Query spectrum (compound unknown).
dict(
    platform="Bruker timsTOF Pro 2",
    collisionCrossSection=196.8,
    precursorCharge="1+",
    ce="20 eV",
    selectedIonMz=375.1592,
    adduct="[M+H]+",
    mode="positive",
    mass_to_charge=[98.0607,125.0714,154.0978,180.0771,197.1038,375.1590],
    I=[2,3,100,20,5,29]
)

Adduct [M+H]+ -> M = 375.1592 - 1.0073 = 374.1519 Da
Candidates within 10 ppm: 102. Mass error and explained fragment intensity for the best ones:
C12H23ClN10S +0.8 ppm, 100%
C14H20F2N6O4 +1.4 ppm, 100%
C17H22N6O2S -1.5 ppm, 100%
C19H23ClN4O2 +2.6 ppm, 100%
Both C19H23ClN4O2 and C12H23ClN10S annotate the same product ions, yet the formula is C19H23ClN4O2 (+2.6 ppm, RDBE 10).
Fragment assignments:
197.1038 C8H13N4O2+, loss of C11H11Cl
180.0771 C8H10N3O2+, loss of C11H14ClN
154.0978 C7H12N3O+, loss of C12H12ClNO
125.0714 C6H9N2O+, loss of C13H15ClN2O
Structural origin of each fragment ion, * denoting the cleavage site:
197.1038 *NC(=O)N1CCC(c2nc(C)no2)C1
180.0771 *C(=O)N1CCC(c2nc(C)no2)C1
154.0978 *N1CCC(c2nc(C)no2)C1
Solution: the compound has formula C19H23ClN4O2 and SMILES Cc1noc(C2CCN(C(=O)NC3CCC(c4ccc(Cl)cc4)C3)C2)n1.
Note: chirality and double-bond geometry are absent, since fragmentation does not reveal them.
